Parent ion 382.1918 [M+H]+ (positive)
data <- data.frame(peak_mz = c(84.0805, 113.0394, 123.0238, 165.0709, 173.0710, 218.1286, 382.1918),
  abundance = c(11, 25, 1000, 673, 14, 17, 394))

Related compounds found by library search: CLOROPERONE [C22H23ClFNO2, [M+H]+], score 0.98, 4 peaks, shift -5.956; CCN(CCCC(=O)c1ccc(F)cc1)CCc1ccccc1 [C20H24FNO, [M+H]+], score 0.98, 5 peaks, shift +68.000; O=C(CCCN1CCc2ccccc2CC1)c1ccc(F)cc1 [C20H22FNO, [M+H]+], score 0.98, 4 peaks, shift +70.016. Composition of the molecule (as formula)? C22H24FN3O2. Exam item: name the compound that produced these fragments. Benperidol. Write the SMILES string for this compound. C(CCN1CCC(n2c(=O)[nH]c3ccccc32)CC1)C(=O)c1ccc(F)cc1. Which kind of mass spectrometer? Orbitrap ID-X. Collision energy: NCE 20/45/60 merged.
